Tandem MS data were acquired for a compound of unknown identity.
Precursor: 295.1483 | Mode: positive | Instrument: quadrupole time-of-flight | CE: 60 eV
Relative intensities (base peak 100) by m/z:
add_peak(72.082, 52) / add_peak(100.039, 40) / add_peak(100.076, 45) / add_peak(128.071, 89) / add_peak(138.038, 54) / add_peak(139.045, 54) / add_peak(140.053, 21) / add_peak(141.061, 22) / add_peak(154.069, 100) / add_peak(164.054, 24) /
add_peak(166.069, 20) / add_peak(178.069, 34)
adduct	[M+H]+
neutral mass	294.1402
precursor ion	C15H23N2O2S+
fragments	154.069 C8H12NS+, 139.045 C7H9NS+, 138.038 C7H8NS+, 128.071 C6H10NO2+, 72.082 C4H10N+
formula	C15H22N2O2S
rdbe	6
groups	lactone; tertiary amine; piperidine; thiazole
smiles	CC(C)c1csc(C2CCCN(C3CCOC3=O)C2)n1
name	3-{3-[4-(propan-2-yl)-1,3-thiazol-2-yl]piperidin-1-yl}oxolan-2-one
